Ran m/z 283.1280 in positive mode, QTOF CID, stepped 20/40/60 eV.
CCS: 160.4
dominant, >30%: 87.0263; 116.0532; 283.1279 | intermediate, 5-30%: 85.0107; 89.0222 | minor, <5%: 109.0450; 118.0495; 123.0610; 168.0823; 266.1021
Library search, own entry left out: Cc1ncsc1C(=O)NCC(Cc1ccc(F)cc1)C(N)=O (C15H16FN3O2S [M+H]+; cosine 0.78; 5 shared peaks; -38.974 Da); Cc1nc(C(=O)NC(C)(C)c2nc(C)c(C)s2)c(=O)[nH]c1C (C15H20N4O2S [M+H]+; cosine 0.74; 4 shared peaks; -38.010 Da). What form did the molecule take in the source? [M+H]+. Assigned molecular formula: C14H19FN2OS. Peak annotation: 116.0532 C5H10NS+; 87.0263 C4H7S+; 85.0107 C4H5S+. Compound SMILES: NC(=O)C(CNC1CCSC1)Cc1ccc(F)cc1. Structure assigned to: 2-[(4-fluorophenyl)methyl]-3-[(thiolan-3-yl)amino]propanamide.
